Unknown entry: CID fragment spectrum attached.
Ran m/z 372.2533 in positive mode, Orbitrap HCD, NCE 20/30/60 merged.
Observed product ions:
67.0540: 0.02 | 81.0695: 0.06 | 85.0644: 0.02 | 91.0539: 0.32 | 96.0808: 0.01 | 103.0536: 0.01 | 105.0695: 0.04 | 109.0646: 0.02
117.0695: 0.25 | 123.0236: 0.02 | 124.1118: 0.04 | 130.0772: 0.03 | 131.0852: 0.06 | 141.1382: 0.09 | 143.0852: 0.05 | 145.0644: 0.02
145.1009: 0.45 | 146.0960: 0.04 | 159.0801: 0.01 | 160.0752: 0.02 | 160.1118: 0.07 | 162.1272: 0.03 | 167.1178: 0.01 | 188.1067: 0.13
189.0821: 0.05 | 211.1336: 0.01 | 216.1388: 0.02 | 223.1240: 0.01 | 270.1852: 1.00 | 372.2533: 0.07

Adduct [M+H]+ -> M = 372.2533 - 1.0073 = 371.2460 Da
The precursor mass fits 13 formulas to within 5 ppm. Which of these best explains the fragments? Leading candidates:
C23H33NO3 -0.1 ppm, 93%
C16H33N7OS -1.9 ppm, 55%
C17H34N5O2P +2.7 ppm, 89%
C16H30FN7O2 +4.1 ppm, 90%
Fragment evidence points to C23H33NO3; deviation -0.1 ppm, 8 rings plus double bonds.
The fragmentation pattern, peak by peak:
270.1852 C18H24NO+, loss of C5H10O2
188.1067 C12H14NO+, loss of C11H20O2
160.1118 C11H14N+, loss of C12H20O3
145.1009 C11H13+, loss of C12H21NO3
143.0852 C11H11+, loss of C12H23NO3
131.0852 C10H11+, loss of C13H23NO3
117.0695 C9H9+, loss of C14H25NO3
91.0539 C7H7+, loss of C16H27NO3; benzyl/tropylium
81.0695 C6H9+, loss of C17H25NO3
The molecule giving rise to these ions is O=C(C1CCC(OCC2CCCO2)CC1)N1CCC(c2ccccc2)CC1 (C23H33NO3).
